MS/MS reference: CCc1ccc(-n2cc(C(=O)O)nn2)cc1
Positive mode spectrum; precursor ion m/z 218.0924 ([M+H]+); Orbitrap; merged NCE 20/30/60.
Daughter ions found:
mzs = np.array([79.054,89.038,91.054,115.054,116.049,117.057,117.069,118.065,129.057,130.065,132.080,144.044,144.080,157.052,172.075,218.092])
intensities = np.array([12,15,33,18,22,23,14,30,36,10,10,37,55,17,100,61])
